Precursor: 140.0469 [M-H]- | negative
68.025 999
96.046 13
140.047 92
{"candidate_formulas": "C5H7N3O2 (+2.5 ppm)", "formula": "C5H7N3O2", "precursor_ion": "C5H6N3O2-", "groups": "carboxylic acid", "smiles": "c1cnnn1CCC(=O)O", "instrument": "Orbitrap ID-X", "collision_energy": "NCE 15%"}
